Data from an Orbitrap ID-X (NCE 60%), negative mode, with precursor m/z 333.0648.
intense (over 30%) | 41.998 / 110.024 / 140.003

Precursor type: [M-H]-
Formula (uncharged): C16H15ClN2O4
Interpreted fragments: 41.998 CNO-
RDBE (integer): 10
Elucidated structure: O=C(NCCN1Cc2cc(Cl)ccc2OCC1=O)c1ccoc1
